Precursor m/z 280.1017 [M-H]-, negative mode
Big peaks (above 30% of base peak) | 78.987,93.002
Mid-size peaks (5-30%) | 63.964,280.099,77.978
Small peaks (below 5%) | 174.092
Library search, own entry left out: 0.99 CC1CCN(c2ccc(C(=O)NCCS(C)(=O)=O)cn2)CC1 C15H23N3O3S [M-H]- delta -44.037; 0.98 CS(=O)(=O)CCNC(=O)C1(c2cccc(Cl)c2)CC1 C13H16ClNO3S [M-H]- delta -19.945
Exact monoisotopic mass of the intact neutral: 281.1086
From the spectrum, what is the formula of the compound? C14H19NO3S
Q: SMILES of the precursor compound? CS(=O)(=O)CCNC(=O)c1ccc2c(c1)CCCC2
Instrument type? Bruker timsTOF Pro 2
CE: stepped 20/40/60 eV
Collision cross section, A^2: 171.5
